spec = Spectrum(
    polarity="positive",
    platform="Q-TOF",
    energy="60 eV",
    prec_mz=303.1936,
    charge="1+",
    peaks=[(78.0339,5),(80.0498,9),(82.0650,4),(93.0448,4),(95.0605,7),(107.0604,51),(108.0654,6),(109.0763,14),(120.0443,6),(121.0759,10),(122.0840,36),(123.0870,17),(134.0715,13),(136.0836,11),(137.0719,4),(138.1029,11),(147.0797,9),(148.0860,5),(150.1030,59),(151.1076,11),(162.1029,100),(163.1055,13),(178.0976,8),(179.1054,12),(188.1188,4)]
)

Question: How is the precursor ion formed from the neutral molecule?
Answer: [M+H]+
Question: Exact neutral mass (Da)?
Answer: 302.1855
Question: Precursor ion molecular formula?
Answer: C15H23N6O+
Question: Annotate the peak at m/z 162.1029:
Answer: C9H12N3+
Question: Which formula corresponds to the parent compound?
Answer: C15H22N6O
Question: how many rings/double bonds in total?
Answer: 8
Question: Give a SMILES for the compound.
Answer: CCc1cc(N2CC(OC)CC2c2nc(C)n[nH]2)nc(C)n1
